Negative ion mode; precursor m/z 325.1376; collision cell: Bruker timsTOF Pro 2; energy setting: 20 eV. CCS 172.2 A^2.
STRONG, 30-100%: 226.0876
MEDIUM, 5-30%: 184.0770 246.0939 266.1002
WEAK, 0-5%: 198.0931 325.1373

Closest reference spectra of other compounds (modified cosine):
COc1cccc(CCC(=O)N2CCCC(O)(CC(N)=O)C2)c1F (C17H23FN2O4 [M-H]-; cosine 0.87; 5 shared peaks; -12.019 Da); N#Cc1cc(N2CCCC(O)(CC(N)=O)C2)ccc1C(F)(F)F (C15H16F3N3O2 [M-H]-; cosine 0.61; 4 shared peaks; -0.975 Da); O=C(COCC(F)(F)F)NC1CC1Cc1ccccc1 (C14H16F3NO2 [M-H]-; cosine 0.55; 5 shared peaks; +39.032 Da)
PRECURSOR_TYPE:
[M-H]-
Candidate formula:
C16H20F2N2O3
Which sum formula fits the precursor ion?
C16H19F2N2O3-
Any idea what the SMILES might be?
NC(=O)CC1(O)CCCN(C(=O)CCc2cccc(F)c2F)C1
